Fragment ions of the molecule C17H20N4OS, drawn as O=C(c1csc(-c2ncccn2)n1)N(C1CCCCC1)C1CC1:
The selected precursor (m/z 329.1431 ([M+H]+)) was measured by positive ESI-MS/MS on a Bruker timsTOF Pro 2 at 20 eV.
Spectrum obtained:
190.0077;54% (C8H4N3OS+), 208.0192;3%, 213.0781;3%, 229.0552;4% (C11H9N4S+), 247.0659;100% (C11H11N4OS+), 329.1449;7% (C17H21N4OS+)
CCS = 179.4
